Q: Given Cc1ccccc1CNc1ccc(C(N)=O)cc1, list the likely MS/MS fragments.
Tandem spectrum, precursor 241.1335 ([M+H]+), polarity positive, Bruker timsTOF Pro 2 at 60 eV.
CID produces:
**over 30%** 77.039 105.071 79.054 103.055
**5 to 30%** 91.042
Collision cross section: 162.6
